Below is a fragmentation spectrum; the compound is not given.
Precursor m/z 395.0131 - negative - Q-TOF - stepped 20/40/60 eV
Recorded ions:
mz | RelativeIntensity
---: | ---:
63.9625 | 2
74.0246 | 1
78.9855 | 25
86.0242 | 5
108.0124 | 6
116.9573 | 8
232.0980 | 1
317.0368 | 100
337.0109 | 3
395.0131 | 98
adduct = [M-H]-
formula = C13H17ClN2O6S2
smiles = CS(=O)(=O)N(CC(=O)O)CC1CN(C(=O)c2sccc2Cl)CCO1
